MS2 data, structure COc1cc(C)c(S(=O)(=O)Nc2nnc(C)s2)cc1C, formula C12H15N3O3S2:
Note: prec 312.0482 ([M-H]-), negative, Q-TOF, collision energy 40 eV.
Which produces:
tall (above 30% of base peak)	224.027; 239.050
medium (5-30%)	160.064; 183.013 [C8H7O3S-]
short (below 5%)	113.005; 135.082 [C9H11O-]; 199.044 [C9H11O3S-]
